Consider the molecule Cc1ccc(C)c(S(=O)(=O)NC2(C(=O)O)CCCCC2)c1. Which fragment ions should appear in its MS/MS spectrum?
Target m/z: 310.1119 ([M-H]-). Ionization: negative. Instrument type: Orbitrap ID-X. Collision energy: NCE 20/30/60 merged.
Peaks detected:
strong (>30%): 310.1114 184.0434 169.0326
medium (5-30%): 120.0812 105.0704 63.9619
weak (<5%): 121.0653 79.9806 78.9730
